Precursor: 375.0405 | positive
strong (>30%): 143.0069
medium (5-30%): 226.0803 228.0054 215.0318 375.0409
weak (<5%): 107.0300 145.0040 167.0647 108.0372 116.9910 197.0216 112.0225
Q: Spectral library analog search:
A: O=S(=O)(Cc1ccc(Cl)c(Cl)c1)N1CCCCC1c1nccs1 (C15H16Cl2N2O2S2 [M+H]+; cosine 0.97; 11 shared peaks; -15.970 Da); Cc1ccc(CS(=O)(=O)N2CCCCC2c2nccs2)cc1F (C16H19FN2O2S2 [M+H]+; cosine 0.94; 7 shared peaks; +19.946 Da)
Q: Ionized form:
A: [M+H]+
Q: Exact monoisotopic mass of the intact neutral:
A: 374.0326
Q: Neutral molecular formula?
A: C15H16ClFN2O2S2
Q: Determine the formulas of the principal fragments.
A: 228.0054 C10H8ClFNS+, 107.0300 C7H4F+
Q: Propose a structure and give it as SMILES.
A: O=S(=O)(Cc1cc(Cl)ccc1F)N1CCCCC1c1nccs1
Q: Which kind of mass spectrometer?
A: Bruker timsTOF Pro 2
Q: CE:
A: stepped 20/40/60 eV
Q: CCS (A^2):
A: 175.5
